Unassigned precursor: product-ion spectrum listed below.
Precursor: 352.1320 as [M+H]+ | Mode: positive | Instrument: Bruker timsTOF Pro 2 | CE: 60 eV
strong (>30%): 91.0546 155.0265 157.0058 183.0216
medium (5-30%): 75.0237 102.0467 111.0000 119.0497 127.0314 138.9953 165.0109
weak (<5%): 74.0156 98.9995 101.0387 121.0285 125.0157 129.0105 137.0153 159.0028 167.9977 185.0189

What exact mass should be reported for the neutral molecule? 351.1237
Ion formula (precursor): C18H23ClNO4+
Which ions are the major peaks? 183.0216 C9H8ClO2+, 165.0109 C9H6ClO+, 157.0058 C7H6ClO2+, 155.0265 C8H8ClO+, 138.9953 C7H4ClO+, 111.0000 C6H4Cl+, 91.0546 C7H7+, 75.0237 C6H3+
Which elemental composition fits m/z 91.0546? C7H7+
To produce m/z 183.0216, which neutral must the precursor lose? C9H15NO2
Are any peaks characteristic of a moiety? 91.0546 = benzyl/tropylium
Give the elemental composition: C18H22ClNO4
RDBE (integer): 8
Functional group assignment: carboxylic acid; tertiary amine; benzene ring; pyrrolidine; aryl chloride
Structure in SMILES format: C(=O)(O)C1CC2CCCCC2N1Cc1cc(Cl)c2c(c1)OCCO2
Q: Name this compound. 1-[(8-chloro-2,3-dihydro-1,4-benzodioxin-6-yl)methyl]-octahydro-1H-indole-2-carboxylic acid
